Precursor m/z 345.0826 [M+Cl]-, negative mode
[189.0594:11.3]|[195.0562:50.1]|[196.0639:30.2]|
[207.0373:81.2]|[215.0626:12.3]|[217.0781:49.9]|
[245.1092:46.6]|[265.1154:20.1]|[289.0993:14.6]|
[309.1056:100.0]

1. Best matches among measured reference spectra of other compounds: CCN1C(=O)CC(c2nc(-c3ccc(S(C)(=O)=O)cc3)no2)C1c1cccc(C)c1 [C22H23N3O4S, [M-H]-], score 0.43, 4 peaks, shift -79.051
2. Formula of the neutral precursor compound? C15H16F2N2O3
3. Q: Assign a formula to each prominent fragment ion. 309.1056 C15H15F2N2O3-, 217.0781 C12H10FN2O-, 207.0373 C10H5F2N2O-
4. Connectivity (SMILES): CCCNc1c(F)cc2c(=O)c(C(=O)O)cn(CC)c2c1F
5. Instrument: Orbitrap ID-X, MSn scans merged into one pseudo-MS2
6. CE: stepped or merged NCE 15/20/40/60
